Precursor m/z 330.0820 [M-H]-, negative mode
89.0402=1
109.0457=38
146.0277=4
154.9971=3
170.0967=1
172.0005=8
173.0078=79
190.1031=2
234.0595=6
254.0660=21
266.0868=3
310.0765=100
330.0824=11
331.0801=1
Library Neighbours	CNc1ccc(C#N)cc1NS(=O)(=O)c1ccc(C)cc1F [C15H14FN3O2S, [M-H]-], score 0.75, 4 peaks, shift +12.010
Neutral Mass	331.0890
Formula	C14H18FNO5S
Fragments	310.0765 C14H16NO5S-, 254.0660 C12H13FNO2S-, 173.0078 C7H6FO2S-, 172.0005 C7H5FO2S-, 109.0457 C7H6F-
Groups	carboxylic acid, methoxy, sulfonamide, benzene ring, pyrrolidine, aryl fluoride
Smiles	C1CN(S(=O)(=O)c2cccc(C)c2F)C(COC)(C(=O)O)C1
Instrument	Bruker timsTOF Pro 2
Collision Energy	20 eV
Ccs	166.2
